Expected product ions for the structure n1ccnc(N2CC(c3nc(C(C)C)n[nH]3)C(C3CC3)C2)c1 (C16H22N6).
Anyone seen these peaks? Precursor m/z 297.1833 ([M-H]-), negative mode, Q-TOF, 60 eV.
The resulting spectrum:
big peaks at m/z 174.104 [C10H12N3-].
mid-size peaks at m/z 94.041 [C4H4N3-]	107.050 [C5H5N3-]	108.056 [C5H6N3-]	123.080 [C6H9N3-]	158.071 [C9H8N3-]	172.088 [C10H10N3-]	281.153 [C15H17N6-].
small peaks at m/z 120.057 [C6H6N3-]	136.089 [C7H10N3-]	160.088 [C9H10N3-]	173.097 [C10H11N3-]	175.112 [C10H13N3-].
Collision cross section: 190.0
